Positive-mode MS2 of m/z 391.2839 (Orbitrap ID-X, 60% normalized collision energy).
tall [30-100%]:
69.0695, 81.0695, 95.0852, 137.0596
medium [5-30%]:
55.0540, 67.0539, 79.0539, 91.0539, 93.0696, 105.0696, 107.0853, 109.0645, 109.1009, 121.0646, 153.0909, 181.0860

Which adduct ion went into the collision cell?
[M+H]+
Best-fit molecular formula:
C24H38O4
From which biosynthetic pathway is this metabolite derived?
Terpenoids; Meroterpenoids
Identity:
antroquinonol
SMILES:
COC1=C(OC)C(O)C(CC=C(C)CCC=C(C)CCC=C(C)C)C(C)C1=O
